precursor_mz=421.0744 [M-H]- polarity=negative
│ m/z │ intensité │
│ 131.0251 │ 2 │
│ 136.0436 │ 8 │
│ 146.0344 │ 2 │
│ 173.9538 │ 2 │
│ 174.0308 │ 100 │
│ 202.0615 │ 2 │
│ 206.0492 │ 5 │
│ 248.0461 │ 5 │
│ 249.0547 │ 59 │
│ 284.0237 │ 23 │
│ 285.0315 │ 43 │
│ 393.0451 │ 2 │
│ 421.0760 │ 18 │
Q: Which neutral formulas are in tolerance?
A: C18H19ClN4O4S (+0.3 ppm), C12H24Cl2N4O6S (+5.5 ppm), C21H15FN4O3S (-7.6 ppm); 288 CHNOPSFCl formulas within 10 ppm
Q: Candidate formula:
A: C18H19ClN4O4S
Q: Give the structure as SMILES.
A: [nH]1c(=O)[nH]c2cc(NC(=O)c3ccc(Cl)c(S(=O)(=O)N(CC)CC)c3)ccc12
Q: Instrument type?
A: Bruker timsTOF Pro 2
Q: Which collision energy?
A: 40 eV
Q: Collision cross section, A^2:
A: 200.9
